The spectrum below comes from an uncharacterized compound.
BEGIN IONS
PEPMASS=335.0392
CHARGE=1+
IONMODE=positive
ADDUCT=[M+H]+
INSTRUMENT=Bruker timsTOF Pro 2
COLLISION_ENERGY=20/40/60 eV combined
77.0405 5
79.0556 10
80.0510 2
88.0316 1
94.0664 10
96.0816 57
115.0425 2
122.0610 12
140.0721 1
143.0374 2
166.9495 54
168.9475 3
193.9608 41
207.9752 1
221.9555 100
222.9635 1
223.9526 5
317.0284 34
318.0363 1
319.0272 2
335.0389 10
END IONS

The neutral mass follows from [M+H]+ as 335.0392 - 1.0073 = 334.0319 Da.
Elemental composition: C15H15BrN2O2, +0.7 ppm, RDBE 9.
Fragment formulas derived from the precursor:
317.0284 C15H14BrN2O+, loss of water (H2O)
221.9555 C9H5BrNO+, loss of C6H11NO
193.9608 C8H5BrN+, loss of C7H11NO2
122.0610 C7H8NO+, loss of C8H8BrNO
96.0816 C6H10N+, loss of C9H6BrNO2
Suggested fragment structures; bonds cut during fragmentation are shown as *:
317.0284 *C1CN(C(=O)c2cc3c(Br)cccc3[nH]2)CC12CC2
221.9555 *C(=O)c1cc2c(Br)cccc2[nH]1
193.9608 *c1cc2c(Br)cccc2[nH]1
122.0610 *C(=O)N1CC(*)C2(CC2)C1
The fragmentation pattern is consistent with O=C(c1cc2c(Br)cccc2[nH]1)N1CC(O)C2(CC2)C1, formula C15H15BrN2O2.
